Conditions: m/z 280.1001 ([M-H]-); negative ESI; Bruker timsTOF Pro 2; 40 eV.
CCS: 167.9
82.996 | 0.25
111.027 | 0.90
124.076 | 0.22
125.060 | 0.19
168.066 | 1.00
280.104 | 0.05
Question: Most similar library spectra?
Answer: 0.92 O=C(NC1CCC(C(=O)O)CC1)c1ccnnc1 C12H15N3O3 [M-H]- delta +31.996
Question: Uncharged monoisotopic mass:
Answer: 281.1086
Question: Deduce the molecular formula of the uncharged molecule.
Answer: C14H19NO3S
Question: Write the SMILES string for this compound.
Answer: CCc1ccsc1C(=O)NC1CCC(C(=O)O)CC1
